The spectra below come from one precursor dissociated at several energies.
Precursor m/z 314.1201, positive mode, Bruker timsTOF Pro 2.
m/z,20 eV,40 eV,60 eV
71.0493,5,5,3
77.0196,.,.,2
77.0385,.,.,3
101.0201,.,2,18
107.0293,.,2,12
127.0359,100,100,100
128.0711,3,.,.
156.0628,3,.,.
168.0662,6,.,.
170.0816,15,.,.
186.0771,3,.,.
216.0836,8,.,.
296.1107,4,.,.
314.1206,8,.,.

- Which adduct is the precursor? [M+H]+
- Provide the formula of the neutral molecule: C15H17F2NO4
- Resolved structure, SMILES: O=C(O)CCN(Cc1ccc(F)c(F)c1)C(=O)C1CCCO1
